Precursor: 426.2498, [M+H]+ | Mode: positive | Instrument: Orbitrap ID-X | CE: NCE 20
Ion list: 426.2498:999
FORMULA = C23H31N5O3
PRECURSOR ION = C23H32N5O3+
RDBE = 11
